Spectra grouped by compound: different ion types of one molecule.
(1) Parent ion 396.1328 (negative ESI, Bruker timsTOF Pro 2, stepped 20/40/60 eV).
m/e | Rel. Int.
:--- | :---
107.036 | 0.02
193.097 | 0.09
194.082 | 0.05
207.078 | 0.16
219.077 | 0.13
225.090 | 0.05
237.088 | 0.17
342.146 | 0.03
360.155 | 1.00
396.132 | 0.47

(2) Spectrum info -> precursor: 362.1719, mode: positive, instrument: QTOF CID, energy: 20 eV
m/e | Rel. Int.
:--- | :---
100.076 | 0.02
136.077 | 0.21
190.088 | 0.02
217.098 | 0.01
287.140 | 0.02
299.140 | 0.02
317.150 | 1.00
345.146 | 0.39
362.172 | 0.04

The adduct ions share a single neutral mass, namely 361.1634 from 396.1328 as [M+Cl]-; 361.1646 from 362.1719 as [M+H]+.
Question: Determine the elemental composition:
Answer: C18H23N3O5
Question: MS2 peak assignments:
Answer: from the [M+Cl]- precursor, 360.155 C18H22N3O5-, 237.088 C11H13N2O4-, 219.077 C11H11N2O3-, 207.078 C10H11N2O3-, 193.097 C10H13N2O2-
Question: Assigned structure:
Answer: COc1ccccc1N1CC(C(=O)NC2(C(N)=O)CCOCC2)CC1=O
Question: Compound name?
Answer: N-(4-carbamoyloxan-4-yl)-1-(2-methoxyphenyl)-5-oxopyrrolidine-3-carboxamide
